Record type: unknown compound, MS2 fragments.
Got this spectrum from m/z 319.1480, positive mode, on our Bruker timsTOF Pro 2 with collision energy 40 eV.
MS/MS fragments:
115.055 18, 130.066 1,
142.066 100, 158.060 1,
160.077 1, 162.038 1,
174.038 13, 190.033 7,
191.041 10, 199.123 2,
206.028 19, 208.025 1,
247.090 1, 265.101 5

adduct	[M+H]+
formula	C17H22N2O2S
smiles	CCCN(CC1CC1)S(=O)(=O)c1cccc2cc(C)cnc12
